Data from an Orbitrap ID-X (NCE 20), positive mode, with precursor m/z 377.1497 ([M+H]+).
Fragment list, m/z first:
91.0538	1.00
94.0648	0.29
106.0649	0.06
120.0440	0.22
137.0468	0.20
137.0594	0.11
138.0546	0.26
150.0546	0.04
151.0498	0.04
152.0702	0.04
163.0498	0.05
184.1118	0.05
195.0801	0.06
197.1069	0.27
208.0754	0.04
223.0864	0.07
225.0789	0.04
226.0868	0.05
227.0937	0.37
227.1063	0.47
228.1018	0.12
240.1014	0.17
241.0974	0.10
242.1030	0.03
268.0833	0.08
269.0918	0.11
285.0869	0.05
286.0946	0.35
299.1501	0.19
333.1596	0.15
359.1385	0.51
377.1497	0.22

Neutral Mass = 376.1423
Precursor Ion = C22H21N2O4+
Fragments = 359.1385 C22H19N2O3+; 286.0946 C15H14N2O4+; 227.0937 C14H13NO2+; 94.0648 C6H8N+; 91.0538 C7H7+
Neutral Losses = H2O (water) to 359.1385
Diagnostic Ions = 91.0538 = benzyl/tropylium
Formula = C22H20N2O4
Rdbe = 14
Groups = carboxylic acid, methoxy, aniline nitrogen, benzene ring
Smiles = COc1cccc(C=NNc2ccccc2C(=O)O)c1OCc1ccccc1
